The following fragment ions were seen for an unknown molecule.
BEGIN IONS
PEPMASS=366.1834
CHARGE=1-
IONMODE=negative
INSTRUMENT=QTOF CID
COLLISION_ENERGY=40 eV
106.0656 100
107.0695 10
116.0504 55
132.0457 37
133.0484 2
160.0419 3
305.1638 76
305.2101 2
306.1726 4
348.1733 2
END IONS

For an [M-H]- ion, the uncharged species has mass 366.1834 + 1.0073 = 367.1907 Da.
Filtering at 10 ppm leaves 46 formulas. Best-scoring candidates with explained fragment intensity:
C18H26FN3O4 -0.2 ppm, 99%
C21H25N3O3 +3.0 ppm, 99%
C15H26N7O2P +5.8 ppm, 100%
Rather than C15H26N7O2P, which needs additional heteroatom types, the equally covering C21H25N3O3 is selected (+3.0 ppm, RDBE 11).
Main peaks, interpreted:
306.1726 C20H22N2O-, loss of CH2NO2
305.1638 C20H21N2O-, loss of CH3NO2
132.0457 C8H6NO-, loss of C13H18N2O2
116.0504 C8H6N-, loss of C13H18N2O3
106.0656 C7H8N-, loss of C14H16N2O3
Explained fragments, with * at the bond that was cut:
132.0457 *c1ccccc1CC(N)=O
106.0656 *Cc1ccccc1N*
Output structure Cc1cccc(C(C)(C)CNC(=O)C(=O)Nc2ccccc2CC(N)=O)c1, formula C21H25N3O3.
